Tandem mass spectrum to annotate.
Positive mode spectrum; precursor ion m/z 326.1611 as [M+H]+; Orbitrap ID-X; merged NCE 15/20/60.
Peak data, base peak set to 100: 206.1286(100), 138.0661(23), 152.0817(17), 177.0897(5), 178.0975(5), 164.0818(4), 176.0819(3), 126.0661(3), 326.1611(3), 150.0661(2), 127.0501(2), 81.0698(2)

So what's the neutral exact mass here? 325.1539. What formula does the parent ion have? C17H20N5O2+. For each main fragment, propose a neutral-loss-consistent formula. 206.1286 C11H16N3O+; 178.0975 C9H12N3O+; 177.0897 C9H11N3O+; 152.0817 C7H10N3O+; 138.0661 C6H8N3O+. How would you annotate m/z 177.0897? C9H11N3O+. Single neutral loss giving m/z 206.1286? C6H4N2O. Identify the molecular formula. C17H19N5O2. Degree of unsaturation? 11. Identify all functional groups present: methoxy, aniline nitrogen, nitrile, pyridine, piperidine, pyrimidine. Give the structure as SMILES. c1(N2CCC(COc3cc(C#N)ccn3)CC2)ncc(OC)cn1.
